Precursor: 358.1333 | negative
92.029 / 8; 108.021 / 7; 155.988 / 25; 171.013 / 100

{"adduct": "[M+HCOO]-", "candidate_formulas": "C15H23NO4S (+1.0 ppm), C19H15N5 (+7.5 ppm), C11H16F5N5 (+8.0 ppm); 33 CHNOPSFCl formulas within 10 ppm", "formula": "C15H23NO4S", "fragments": "171.013 C7H7O3S-; 155.988 C6H4O3S-", "smiles": "CCC(C)(C)C(=O)NCCOc1ccc(S(C)(=O)=O)cc1", "instrument": "Bruker timsTOF Pro 2", "collision_energy": "stepped 20/40/60 eV", "ccs": "188.5"}
